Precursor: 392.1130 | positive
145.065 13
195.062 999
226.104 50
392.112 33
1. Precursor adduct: [M+H]+
2. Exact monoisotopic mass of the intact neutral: 391.1054
3. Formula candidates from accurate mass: C20H19F2NO3S (+0.9 ppm), C17H21Cl2F2N3O (+7.0 ppm), C14H28Cl2FN3S2 (-7.3 ppm), C21H18N3O3P (-7.3 ppm), C20H20Cl2FN3 (+10.0 ppm); 139 CHNOPSFCl formulas within 10 ppm
4. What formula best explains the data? C20H19F2NO3S
5. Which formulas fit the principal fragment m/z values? 226.104 C12H14F2NO+; 195.062 C11H9F2O+
6. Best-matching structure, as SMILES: CN(C(=O)c1ccc(C2(C)CC2(F)F)cc1)C1CS(=O)(=O)c2ccccc21
7. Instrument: Bruker timsTOF Pro 2
8. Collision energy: 20 eV
9. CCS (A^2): 192.4
